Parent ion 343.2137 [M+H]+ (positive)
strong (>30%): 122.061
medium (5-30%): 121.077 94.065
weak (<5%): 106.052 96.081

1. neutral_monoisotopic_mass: 342.2056
2. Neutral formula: C19H26N4O2
3. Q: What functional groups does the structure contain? amide
4. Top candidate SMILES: CCN(C(=O)c1ccn(C)c1C)C1CN(C(=O)c2ccn(C)c2C)C1
5. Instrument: Bruker timsTOF Pro 2
6. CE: 60 eV
7. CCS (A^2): 182.1
